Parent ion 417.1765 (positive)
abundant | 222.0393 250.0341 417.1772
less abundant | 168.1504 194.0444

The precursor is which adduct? [M+H]+. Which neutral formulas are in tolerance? C12H25F5N4O6 (-0.5 ppm), C21H25FN4O2S (+2.4 ppm), C19H29ClN2O6 (-5.3 ppm), C18H34Cl2O6 (-9.7 ppm); 148 CHNOPSFCl formulas within 10 ppm. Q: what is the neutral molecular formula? C21H25FN4O2S. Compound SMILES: CCc1c(NC(=O)Cn2c(-c3ccc(F)cc3)c(C)sc2=O)cnn1CC(C)C. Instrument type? Bruker timsTOF Pro 2. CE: 20 eV. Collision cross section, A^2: 204.9.
